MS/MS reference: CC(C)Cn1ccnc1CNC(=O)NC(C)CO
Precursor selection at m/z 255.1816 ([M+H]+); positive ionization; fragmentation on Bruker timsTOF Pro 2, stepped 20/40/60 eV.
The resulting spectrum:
81.045 39
83.060 6
95.061 6
96.081 5
110.097 3
124.051 7
137.108 100
154.135 51
180.114 78
255.182 7
